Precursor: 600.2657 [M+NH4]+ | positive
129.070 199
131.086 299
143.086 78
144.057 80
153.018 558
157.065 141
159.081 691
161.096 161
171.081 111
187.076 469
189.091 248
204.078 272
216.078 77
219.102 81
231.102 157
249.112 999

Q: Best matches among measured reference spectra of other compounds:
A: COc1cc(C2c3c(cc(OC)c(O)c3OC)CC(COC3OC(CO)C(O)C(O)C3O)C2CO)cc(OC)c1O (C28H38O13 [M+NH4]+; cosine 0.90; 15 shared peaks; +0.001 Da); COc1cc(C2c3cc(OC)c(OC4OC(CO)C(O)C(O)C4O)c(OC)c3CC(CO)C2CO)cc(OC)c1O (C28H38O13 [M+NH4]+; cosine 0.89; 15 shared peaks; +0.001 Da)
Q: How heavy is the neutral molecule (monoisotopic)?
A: 582.2312
Q: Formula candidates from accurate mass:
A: C28H38O13 (+1.1 ppm), C20H36F2N10O4S2 (-2.0 ppm), C33H40ClFN2S2 (+2.3 ppm); 294 CHNOPSFCl formulas within 5 ppm
Q: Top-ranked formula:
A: C28H38O13
Q: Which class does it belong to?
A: Lignan glycosides
Q: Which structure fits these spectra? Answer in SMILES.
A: COc1cc(C2c3c(cc(OC)c(O)c3OC)CC(CO)C2COC2OC(CO)C(O)C(O)C2O)cc(OC)c1O
Q: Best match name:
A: (-)-Lyoniresinol 9'-O-glucoside
Q: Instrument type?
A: Orbitrap ID-X
Q: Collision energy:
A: NCE 60
